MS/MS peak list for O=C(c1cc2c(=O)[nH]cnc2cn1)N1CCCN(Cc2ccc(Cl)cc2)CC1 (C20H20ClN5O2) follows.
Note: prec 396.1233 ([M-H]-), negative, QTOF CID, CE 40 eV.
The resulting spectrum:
strong (>30%): 159.044 270.100 [C13H12N5O2-] 396.123 [C20H19ClN5O2-]
medium (5-30%): 145.028 172.051 201.042 [C9H5N4O2-] 215.058 [C10H7N4O2-]
weak (<5%): 243.088 [C12H11N4O2-]
CCS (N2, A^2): 197.8
